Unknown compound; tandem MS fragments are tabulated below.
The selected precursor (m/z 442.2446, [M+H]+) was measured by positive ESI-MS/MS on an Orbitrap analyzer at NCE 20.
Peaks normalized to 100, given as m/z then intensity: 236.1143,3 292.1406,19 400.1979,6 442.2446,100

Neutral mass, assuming [M+H]+: 442.2446 - 1.0073 = 441.2373 Da.
The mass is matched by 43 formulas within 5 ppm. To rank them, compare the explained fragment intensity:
C21H33F2N5OS -0.1 ppm, 100%
C23H39NO3S2 +0.4 ppm, 100%
C23H31N5O4 -0.6 ppm, 100%
C18H32ClN9O2 +1.3 ppm, 100%
C17H32N9O3P +1.7 ppm, 100%
Fragment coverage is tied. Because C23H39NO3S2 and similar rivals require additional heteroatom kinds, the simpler C23H31N5O4 is chosen (-0.6 ppm; RDBE 11).
The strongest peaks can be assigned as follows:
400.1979 C20H26N5O4+, loss of propene (C3H6)
292.1406 C13H18N5O3+, loss of C10H14O
236.1143 C10H14N5O2+, loss of C13H18O2
Confirmed: Cc1ccc(C(C)C)c(OCC(O)Cn2c(N3CCCC3)nc3c2c(=O)[nH]c(=O)n3C)c1 (C23H31N5O4).
